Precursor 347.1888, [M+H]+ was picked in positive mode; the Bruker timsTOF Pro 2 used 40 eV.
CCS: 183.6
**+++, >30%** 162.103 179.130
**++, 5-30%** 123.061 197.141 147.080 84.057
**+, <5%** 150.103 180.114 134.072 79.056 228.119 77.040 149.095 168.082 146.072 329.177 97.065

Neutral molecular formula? C18H23FN4O2
Functional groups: amide, alcohol, benzene ring, aryl fluoride
2D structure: Cc1ccc(F)c(CC(=O)NCC2CC(c3nncn3C)CC2O)c1
